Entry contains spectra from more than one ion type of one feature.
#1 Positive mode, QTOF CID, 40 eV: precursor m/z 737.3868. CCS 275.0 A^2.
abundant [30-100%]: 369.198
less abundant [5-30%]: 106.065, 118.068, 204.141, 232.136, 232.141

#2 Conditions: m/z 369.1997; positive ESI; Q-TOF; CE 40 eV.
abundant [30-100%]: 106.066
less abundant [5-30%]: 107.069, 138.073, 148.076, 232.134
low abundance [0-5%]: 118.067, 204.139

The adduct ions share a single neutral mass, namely 368.1898 from 737.3868 as [2M+H]+, 368.1924 from 369.1997 as [M+H]+.
1. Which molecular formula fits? C19H26F2N2O3
2. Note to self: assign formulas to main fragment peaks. from the [M+H]+ precursor, 232.134 C14H18NO2+; 204.139 C13H18NO+; 148.076 C9H10NO+; 138.073 C5H10F2NO+; 106.066 C7H8N+
3. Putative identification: N-{4-[2-(6,6-difluoro-1,4-oxazepan-4-yl)-2-oxoethyl]phenyl}-3,3-dimethylbutanamide
4. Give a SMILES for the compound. CC(C)(C)CC(=O)Nc1ccc(CC(=O)N2CCOCC(F)(F)C2)cc1
